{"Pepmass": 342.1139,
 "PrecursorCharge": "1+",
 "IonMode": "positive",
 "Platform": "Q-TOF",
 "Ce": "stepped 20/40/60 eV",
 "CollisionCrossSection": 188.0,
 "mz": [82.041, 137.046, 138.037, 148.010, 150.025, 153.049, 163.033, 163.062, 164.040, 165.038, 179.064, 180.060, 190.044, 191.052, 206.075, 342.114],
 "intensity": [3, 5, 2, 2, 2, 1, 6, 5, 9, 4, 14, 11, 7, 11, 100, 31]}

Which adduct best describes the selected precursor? [M+H]+. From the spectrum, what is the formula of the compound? C15H15N7OS. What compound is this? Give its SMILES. CCc1cc2c(NC(C)c3nnc4c(=O)[nH]ccn34)ncnc2s1. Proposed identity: 3-[1-({6-ethylthieno[2,3-d]pyrimidin-4-yl}amino)ethyl]-7H,8H-[1,2,4]triazolo[4,3-a]pyrazin-8-one.
